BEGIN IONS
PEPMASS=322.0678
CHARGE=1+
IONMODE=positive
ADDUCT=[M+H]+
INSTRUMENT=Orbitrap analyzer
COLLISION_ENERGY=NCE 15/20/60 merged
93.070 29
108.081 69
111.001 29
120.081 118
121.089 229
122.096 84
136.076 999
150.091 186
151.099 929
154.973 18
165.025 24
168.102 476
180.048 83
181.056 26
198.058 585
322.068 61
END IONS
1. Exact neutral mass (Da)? 321.0606
2. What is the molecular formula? C14H15N3O2S2
3. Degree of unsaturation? 9
4. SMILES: COc1c(C)cnc(C[S+]([O-])c2nc3sccc3[nH]2)c1C
